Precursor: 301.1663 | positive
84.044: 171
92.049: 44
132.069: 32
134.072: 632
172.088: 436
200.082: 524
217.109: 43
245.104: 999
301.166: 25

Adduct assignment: [M+H]+
Give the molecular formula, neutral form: C16H20N4O2
Report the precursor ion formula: C16H21N4O2+
MS2 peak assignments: 245.104 C12H13N4O2+; 200.082 C11H10N3O+; 134.072 C7H8N3+
Neutral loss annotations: C4H8 (butene) to 245.104
Detected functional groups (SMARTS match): amide, lactam, benzene ring, imidazole
Structure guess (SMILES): c1ccc2nc(NC(=O)C3CCC(=O)N3)n(C(C)(C)C)c2c1
Instrument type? Bruker timsTOF Pro 2
CE: stepped 20/40/60 eV
CCS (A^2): 170.5
